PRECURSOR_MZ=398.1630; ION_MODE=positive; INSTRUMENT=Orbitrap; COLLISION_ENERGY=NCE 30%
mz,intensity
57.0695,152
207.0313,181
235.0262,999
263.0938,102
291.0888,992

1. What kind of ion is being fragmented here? [M+H]+
2. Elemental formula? C22H24ClN3O2
3. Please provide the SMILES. Cc1cccc(NC(=O)CCc2nc3cc(Cl)ccc3n(CC(C)C)c2=O)c1
